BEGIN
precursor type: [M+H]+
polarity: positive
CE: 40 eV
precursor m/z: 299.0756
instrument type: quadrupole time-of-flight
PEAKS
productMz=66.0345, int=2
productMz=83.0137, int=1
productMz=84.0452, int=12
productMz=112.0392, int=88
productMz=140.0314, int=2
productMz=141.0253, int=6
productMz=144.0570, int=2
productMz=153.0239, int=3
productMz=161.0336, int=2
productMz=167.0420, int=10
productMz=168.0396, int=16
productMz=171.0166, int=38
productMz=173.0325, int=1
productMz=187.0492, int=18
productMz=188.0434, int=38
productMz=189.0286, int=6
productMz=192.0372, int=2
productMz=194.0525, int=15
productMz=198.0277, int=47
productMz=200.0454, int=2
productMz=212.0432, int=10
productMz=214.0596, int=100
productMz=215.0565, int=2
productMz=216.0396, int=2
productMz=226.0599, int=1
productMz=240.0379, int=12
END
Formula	C12H9F3N4O2
Smiles	CN1C(=O)CC(Nc2ccc(C(F)(F)F)c(C#N)n2)C1=O
